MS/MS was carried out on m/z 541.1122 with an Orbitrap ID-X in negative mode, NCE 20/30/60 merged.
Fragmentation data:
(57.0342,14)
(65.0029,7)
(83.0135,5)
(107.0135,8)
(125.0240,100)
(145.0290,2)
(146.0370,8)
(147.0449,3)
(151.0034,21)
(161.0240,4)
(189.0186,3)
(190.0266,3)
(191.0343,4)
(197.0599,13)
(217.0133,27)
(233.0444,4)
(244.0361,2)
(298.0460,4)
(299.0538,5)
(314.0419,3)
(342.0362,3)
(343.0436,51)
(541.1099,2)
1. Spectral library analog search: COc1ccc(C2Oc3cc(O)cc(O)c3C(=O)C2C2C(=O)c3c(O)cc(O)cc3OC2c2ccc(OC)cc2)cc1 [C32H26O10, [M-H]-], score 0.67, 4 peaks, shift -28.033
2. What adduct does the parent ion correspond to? [M-H]-
3. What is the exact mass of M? 542.1213
4. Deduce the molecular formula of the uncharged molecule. C30H22O10
5. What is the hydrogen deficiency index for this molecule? 20
6. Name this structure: Chamaechromone
7. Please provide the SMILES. O=C(c1c(O)cc(O)cc1O)C(c1coc2cc(O)cc(O)c2c1=O)C(c1ccc(O)cc1)c1ccc(O)cc1
8. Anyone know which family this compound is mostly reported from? Thymelaeaceae
